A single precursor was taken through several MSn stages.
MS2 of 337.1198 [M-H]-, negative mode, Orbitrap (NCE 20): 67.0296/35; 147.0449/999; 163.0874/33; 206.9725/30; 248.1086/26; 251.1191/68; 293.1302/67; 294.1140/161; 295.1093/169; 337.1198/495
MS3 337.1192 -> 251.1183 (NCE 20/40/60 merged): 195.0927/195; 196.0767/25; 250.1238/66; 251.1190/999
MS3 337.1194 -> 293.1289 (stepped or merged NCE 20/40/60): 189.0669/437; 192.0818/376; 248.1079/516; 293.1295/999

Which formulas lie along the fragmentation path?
C19H17N2O4- -(C3H2O3)-> C16H15N2O-
C19H17N2O4- -(CO2)-> C18H17N2O2-
1. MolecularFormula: C19H18N2O4
2. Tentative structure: CCC(=O)Nc1ccc(NC(=O)CC2OC(=O)c3ccccc32)cc1
